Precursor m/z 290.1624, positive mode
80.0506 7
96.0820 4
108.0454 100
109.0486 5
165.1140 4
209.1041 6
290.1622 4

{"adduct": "[M+H]+", "formula": "C14H19N5O2", "fragments": "209.1041 C9H13N4O2+; 165.1140 C8H13N4+; 108.0454 C6H6NO+; 96.0820 C6H10N+; 80.0506 C5H6N+", "rdbe": "8", "smiles": "Cn1cccc1C(=O)N1CCCC(O)(Cn2ccnn2)C1", "name": "1-(1-methyl-1H-pyrrole-2-carbonyl)-3-[(1H-1,2,3-triazol-1-yl)methyl]piperidin-3-ol", "instrument": "Bruker timsTOF Pro 2", "collision_energy": "20/40/60 eV combined"}
